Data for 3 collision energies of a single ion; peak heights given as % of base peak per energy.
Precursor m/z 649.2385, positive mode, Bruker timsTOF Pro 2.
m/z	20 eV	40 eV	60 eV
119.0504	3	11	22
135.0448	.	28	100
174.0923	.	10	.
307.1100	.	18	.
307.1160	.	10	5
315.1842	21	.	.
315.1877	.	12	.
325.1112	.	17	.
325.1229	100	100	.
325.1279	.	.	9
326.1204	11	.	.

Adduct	[2M+H]+
Fragments	174.0923 C11H12NO+; 135.0448 C8H7O2+; 119.0504 C8H7O+
Formula	C15H20N2O4S
Smiles	O=C(c1cccc(CO)c1)N1CCC(S(=O)(=O)NC2CC2)C1
